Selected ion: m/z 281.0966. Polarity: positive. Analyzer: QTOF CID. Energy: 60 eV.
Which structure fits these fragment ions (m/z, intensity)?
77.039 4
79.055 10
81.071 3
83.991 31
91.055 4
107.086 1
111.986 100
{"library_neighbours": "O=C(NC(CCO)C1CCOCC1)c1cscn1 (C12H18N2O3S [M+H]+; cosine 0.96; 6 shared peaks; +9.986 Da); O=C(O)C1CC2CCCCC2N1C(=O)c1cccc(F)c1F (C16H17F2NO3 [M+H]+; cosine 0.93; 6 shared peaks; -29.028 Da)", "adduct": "[M+H]+", "formula": "C13H16N2O3S", "fragments": "111.986 C4H2NOS+; 83.991 C3H2NS+; 79.055 C6H7+", "smiles": "O=C(O)C1CC2CCCCC2N1C(=O)c1cscn1"}
